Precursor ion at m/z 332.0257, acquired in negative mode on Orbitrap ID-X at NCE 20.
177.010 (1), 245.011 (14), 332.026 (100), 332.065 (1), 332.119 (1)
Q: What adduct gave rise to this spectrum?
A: [M-H]-
Q: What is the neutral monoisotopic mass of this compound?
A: 333.0339
Q: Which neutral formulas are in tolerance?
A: C14H14Cl2FNO3 (-1.5 ppm), C15H12ClN3O2S (-2.7 ppm), C10H14F3NO4S2 (+4.0 ppm); 46 CHNOPSFCl formulas within 5 ppm
Q: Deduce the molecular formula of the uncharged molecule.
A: C15H12ClN3O2S
Q: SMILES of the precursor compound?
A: CCc1nnc(NC(=O)c2ccc(-c3ccccc3Cl)o2)s1
